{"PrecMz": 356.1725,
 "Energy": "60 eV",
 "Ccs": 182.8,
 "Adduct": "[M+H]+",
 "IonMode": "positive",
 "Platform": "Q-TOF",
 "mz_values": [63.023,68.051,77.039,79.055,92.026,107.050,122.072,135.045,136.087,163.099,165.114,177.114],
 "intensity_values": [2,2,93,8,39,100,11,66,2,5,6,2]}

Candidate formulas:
C10H23ClFN9O2 (+1.4 ppm), C18H21N5O3 (+2.2 ppm), C14H25F3N3O2P (+4.4 ppm), C15H23ClFN7 (-9.9 ppm); 46 CHNOPSFCl formulas within 10 ppm
Molecular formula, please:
C18H21N5O3
Q: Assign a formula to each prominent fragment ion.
135.045 C8H7O2+, 107.050 C7H7O+, 77.039 C6H5+
Loss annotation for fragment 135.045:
C10H15N5O
Detected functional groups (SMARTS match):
amide, methoxy, benzene ring
Best-matching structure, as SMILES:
COc1cccc(C(=O)NCC(=O)N2CCn3c(nnc3C3CC3)C2)c1
